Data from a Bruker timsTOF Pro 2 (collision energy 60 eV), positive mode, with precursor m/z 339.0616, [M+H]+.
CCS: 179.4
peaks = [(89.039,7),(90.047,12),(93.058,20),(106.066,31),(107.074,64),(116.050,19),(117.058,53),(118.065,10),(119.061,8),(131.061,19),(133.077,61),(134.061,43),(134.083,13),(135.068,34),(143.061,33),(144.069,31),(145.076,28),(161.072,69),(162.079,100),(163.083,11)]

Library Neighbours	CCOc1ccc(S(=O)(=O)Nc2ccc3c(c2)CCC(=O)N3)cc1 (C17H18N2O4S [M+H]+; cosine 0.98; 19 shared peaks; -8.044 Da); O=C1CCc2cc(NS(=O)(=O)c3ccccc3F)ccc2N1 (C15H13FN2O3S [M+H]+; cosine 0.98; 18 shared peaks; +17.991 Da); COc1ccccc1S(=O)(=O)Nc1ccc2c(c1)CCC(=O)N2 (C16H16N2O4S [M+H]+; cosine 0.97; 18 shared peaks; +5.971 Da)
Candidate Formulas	C15H12F2N2O3S (+1.9 ppm), C18H6N6O2 (-2.7 ppm), C12H16ClF5OS (+3.8 ppm), C12H11ClN6O4 (+3.8 ppm); 125 CHNOPSFCl formulas within 10 ppm
Formula	C15H12F2N2O3S
Precursor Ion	C15H13F2N2O3S+
Fragments	162.079 C9H10N2O+; 135.068 C8H9NO+; 117.058 C8H7N+
Rdbe	10
Smiles	O=C1CCc2cc(NS(=O)(=O)c3cccc(F)c3F)ccc2N1
